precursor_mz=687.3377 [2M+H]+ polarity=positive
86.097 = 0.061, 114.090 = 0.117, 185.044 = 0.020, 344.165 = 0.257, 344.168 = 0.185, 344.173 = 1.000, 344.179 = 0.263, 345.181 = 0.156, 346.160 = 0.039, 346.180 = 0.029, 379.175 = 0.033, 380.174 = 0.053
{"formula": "C17H21N5O3", "smiles": "CC1CN(C)CC(c2nc(-c3cccc(N4CCNC4=O)c3)no2)O1", "name": "1-(3-{5-[(2R,6R)-4,6-dimethylmorpholin-2-yl]-1,2,4-oxadiazol-3-yl}phenyl)imidazolidin-2-one", "instrument": "Bruker timsTOF Pro 2", "collision_energy": "40 eV", "ccs": "261.1"}
